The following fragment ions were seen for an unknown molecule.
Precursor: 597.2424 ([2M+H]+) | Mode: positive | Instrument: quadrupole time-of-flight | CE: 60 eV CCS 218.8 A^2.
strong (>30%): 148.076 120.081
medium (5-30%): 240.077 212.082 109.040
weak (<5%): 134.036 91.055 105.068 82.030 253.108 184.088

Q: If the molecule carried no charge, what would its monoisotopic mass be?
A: 298.1178
Q: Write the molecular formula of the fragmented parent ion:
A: C28H29N12O4+
Q: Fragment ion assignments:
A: 148.076 C9H10NO+, 120.081 C8H10N+
Q: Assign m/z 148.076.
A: C9H10NO+
Q: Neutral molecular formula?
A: C14H14N6O2
Q: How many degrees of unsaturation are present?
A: 11
Q: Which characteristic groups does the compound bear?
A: amide; benzene ring; pyrazole
Q: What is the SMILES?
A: c1nn(C)c2nnn(Cc3ccc(C(=O)NC)cc3)c(=O)c12
Q: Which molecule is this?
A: N-methyl-4-({7-methyl-4-oxo-3H,4H,7H-pyrazolo[3,4-d][1,2,3]triazin-3-yl}methyl)benzamide
